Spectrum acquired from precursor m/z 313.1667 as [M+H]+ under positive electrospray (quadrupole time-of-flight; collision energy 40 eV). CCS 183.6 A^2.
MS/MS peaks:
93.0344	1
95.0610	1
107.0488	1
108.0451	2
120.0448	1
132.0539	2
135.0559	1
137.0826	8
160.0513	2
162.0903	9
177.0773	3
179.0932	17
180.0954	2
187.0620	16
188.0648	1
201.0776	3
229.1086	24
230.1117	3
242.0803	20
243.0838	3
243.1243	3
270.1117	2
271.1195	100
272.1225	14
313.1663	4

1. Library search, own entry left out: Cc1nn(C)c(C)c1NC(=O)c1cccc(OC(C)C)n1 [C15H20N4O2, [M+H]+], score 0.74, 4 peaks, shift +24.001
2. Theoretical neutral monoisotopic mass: 312.1586
3. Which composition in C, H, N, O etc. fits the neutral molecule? C17H20N4O2
4. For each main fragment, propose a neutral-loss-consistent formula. 271.1195 C14H15N4O2+; 242.0803 C12H10N4O2+; 229.1086 C12H13N4O+
5. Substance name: 7-[4-(propan-2-yloxy)phenoxy]-5-propyl-[1,2,4]triazolo[1,5-a]pyrimidine
6. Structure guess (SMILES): CCCc1cc(Oc2ccc(OC(C)C)cc2)n2ncnc2n1
